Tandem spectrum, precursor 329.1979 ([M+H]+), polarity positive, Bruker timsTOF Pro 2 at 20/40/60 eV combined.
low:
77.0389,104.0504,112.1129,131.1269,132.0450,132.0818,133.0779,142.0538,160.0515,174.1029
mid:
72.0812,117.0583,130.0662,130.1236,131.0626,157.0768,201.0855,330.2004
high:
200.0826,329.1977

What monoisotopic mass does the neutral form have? 328.1899. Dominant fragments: 200.0826 C11H10N3O+, 130.1236 C7H16NO+, 72.0812 C4H10N+. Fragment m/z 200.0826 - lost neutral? C7H15NO. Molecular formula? C18H24N4O2. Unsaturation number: 9. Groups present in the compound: urea; benzene ring; morpholine; pyrazole. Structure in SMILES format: Cc1cc(NC(=O)N2CC(C)(C)OCC2C)nn1-c1ccccc1.
